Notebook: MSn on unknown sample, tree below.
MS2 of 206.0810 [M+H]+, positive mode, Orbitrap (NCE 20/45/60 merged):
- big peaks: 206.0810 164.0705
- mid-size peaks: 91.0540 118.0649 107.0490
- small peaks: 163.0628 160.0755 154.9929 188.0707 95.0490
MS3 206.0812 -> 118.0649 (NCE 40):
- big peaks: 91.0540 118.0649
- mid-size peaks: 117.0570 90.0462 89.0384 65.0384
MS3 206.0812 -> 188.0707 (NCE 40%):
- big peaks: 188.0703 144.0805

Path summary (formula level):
C11H12NO3+ -(C3H4O3)-> C8H8N+
C11H12NO3+ -(H2O)-> C11H10NO2+
{"formula": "C11H11NO3", "smiles": "CN1C(=O)CCc2cc(C(=O)O)ccc21"}
